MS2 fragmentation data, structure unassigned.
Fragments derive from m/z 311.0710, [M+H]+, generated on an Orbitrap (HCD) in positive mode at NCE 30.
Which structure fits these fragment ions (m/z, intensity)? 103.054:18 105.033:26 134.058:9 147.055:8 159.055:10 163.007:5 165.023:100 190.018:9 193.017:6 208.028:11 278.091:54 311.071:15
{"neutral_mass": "310.0637", "precursor_ion": "C14H11N6OS+", "fragments": "165.023 C6H5N4S+, 163.007 C6H3N4S+, 159.055 C9H7N2O+, 147.055 C8H7N2O+", "formula": "C14H10N6OS", "rdbe": "13", "groups": "thioether, benzene ring, imidazole, pyrimidine", "smiles": "c1ccc(-c2nnc(CSc3ncnc4nc[nH]c34)o2)cc1"}
